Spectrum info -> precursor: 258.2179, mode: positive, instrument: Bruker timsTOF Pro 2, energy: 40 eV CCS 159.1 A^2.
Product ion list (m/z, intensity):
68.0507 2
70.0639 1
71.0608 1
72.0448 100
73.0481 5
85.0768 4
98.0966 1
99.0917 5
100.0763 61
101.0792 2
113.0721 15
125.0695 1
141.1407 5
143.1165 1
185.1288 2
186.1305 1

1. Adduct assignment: [M+H]+
2. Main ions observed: 113.0721 C5H9N2O+; 100.0763 C5H10NO+; 72.0448 C3H6NO+
3. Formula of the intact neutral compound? C13H27N3O2
4. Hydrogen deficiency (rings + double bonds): 2
5. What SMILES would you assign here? CCC(CO)N1CCN(C(=O)N(CC)CC)CC1
